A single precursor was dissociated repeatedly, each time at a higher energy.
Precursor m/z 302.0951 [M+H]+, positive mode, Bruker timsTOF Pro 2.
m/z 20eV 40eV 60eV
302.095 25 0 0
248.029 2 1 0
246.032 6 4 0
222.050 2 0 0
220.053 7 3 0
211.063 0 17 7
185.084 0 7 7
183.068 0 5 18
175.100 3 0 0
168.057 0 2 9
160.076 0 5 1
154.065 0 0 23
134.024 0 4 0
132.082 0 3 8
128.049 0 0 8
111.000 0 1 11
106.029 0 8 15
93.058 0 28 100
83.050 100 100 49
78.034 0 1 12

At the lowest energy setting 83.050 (C5H7O+) is the base peak; at the highest, 93.058 (C6H7N+) is.
Q: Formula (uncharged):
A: C17H16ClNO2
Q: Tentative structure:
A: CC1CC1C(=O)Nc1ccccc1Oc1ccccc1Cl
